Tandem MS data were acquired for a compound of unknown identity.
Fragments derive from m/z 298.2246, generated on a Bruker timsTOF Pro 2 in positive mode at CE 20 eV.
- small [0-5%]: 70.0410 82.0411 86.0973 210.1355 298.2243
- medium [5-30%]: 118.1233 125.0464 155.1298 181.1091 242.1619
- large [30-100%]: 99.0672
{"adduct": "[M+H]+", "formula": "C14H27N5O2", "smiles": "COC(CNC(=O)NCc1ncnn1C(C)(C)C)C(C)C"}
